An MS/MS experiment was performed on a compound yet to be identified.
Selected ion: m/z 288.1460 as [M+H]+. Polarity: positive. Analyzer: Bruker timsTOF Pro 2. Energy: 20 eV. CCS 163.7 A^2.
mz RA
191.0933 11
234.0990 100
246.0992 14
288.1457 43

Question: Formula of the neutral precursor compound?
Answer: C14H17N5O2
Question: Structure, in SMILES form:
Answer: c1(=O)n(CC=CC)c(=O)c2c(nc3n(C)c(C)cn23)n1C
